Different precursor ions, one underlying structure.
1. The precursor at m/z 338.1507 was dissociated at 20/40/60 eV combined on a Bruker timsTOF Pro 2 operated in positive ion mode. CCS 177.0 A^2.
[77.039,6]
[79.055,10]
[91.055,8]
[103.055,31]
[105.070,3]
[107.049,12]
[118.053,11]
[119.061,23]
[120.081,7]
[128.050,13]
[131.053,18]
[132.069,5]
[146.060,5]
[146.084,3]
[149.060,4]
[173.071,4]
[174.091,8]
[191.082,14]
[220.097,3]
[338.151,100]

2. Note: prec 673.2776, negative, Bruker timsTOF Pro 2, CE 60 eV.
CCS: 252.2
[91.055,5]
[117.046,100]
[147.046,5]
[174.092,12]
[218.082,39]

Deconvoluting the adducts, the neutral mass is 337.1434 from 338.1507 as [M+H]+; 337.1424 from 673.2776 as [2M-H]-.
- Formula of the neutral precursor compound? C19H19N3O3
- Peak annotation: from the [2M-H]- precursor, 218.082 C12H12NO3-; 174.092 C11H12NO-; 147.046 C9H7O2-; 117.046 C7H5N2-; 91.055 C7H7-
- Compound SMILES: O=C(CCn1cnc2ccccc21)NC(Cc1ccccc1)C(=O)O
